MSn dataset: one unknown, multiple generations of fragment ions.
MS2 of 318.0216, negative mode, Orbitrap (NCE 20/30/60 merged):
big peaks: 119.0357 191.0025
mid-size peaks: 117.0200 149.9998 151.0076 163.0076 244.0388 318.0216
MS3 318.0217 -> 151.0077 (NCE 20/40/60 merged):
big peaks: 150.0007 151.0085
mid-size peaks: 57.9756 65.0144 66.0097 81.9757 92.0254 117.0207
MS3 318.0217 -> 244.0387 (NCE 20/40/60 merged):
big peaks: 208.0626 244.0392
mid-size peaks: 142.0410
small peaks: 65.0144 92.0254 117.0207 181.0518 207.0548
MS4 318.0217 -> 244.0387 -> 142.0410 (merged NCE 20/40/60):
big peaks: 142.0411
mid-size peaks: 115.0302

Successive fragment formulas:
C13H9ClN5OS- -(C8H6ClNO)-> C5H3N4S-
{"adduct": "[M-H]-", "formula": "C13H10ClN5OS", "smiles": "O=C(CSc1ncnc2nc[nH]c12)Nc1ccccc1Cl"}
